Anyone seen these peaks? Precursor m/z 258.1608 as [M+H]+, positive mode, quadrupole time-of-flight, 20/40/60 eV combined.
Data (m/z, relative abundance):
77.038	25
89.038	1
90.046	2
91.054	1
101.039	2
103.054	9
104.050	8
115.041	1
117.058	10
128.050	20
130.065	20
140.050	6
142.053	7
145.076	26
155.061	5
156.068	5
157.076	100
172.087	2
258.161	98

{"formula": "C15H19N3O", "smiles": "CC(C)(C)C(=O)NCc1cnn(-c2ccccc2)c1", "name": "2,2-dimethyl-N-[(1-phenyl-1H-pyrazol-4-yl)methyl]propanamide"}
